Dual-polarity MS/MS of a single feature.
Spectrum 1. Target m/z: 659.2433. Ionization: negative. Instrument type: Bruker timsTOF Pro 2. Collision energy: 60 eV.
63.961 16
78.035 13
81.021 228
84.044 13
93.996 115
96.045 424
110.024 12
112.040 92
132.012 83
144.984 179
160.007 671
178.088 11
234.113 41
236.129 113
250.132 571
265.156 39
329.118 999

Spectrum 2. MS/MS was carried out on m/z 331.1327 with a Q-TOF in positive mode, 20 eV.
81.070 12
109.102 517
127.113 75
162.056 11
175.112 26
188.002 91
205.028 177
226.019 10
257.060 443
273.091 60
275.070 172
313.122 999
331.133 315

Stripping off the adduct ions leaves 330.1253 from 659.2433 as [2M-H]-, 330.1254 from 331.1327 as [M+H]+.
- Composition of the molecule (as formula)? C14H22N2O5S
- Can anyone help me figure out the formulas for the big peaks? from the [2M-H]- precursor, 329.118 C14H21N2O5S-; 236.129 C13H18NO3-; 160.007 C5H6NO3S-; 96.045 C5H6NO-; 93.996 CH4NO2S-
- Tentative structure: CNS(=O)(=O)c1ccc(C(=O)NC2CC(C)(C)OC2(C)C)o1
